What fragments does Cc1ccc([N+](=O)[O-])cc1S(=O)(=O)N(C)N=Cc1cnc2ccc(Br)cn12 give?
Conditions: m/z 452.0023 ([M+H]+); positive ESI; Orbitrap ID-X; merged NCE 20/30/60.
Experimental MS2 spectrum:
Major (>30%) | 208.971 252.001
Moderate (5-30%) | 130.053 156.952 173.955 236.978
Minor (<5%) | 69.045 111.031 171.963 182.956 195.964 200.966 221.967 224.966 224.990 452.002
